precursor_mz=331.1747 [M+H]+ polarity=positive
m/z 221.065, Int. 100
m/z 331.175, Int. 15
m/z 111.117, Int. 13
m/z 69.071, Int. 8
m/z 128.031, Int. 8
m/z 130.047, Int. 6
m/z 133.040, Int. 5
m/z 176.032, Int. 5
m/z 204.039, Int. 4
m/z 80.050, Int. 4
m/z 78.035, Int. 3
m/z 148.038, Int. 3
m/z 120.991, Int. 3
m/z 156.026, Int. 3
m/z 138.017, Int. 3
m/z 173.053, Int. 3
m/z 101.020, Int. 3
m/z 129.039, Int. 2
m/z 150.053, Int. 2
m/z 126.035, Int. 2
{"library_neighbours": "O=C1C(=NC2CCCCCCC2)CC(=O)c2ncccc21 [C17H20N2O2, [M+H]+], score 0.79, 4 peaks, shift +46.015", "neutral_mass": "330.1667", "formula": "C15H21F3N4O", "precursor_ion": "C15H22F3N4O+", "fragments": "221.065 C7H8F3N4O+; 204.039 C7H5F3N3O+; 111.117 C8H15+; 69.071 C5H9+", "smiles": "FC(F)(F)c1c(C(=O)NC2CCCCC2(C)C)nnn1C1CC1", "name": "1-cyclopropyl-N-(2,2-dimethylcyclohexyl)-5-(trifluoromethyl)-1H-1,2,3-triazole-4-carboxamide", "instrument": "Bruker timsTOF Pro 2", "collision_energy": "20/40/60 eV combined", "ccs": "171.2"}
